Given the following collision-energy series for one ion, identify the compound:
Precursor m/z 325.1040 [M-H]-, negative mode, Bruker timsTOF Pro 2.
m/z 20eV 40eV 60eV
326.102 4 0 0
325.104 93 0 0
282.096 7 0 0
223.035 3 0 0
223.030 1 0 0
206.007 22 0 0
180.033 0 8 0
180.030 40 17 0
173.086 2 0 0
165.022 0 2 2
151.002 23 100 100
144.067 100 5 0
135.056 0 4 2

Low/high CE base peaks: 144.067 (C6H10NO3-) / 151.002 (C8H4FS-).
Q: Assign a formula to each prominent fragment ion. 180.030 C9H7FNS-; 151.002 C8H4FS-; 144.067 C6H10NO3-
Based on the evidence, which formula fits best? C15H19FN2O3S
Identify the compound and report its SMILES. COCCC(CO)NC(=O)NCc1cc2cc(F)ccc2s1
